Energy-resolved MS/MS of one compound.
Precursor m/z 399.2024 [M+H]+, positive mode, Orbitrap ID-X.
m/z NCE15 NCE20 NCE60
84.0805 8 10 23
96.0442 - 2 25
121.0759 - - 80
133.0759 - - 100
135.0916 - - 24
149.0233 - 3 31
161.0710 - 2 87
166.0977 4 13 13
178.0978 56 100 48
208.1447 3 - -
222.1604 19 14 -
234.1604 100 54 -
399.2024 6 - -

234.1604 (C13H20N3O+) rules the low-energy spectrum, and 133.0759 (C8H9N2+) rules the high-energy one.
- Key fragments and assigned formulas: 234.1604 C13H20N3O+; 222.1604 C12H20N3O+; 178.0978 C9H12N3O+; 166.0977 C8H12N3O+; 161.0710 C9H9N2O+; 149.0233 C8H5O3+; 135.0916 C8H11N2+; 133.0759 C8H9N2+
- Neutral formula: C21H26N4O4
- Molecular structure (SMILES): Cn1cc(C2C(CNC(=O)c3cccc(C(=O)O)c3)CC(=O)N2C(C)(C)C)cn1
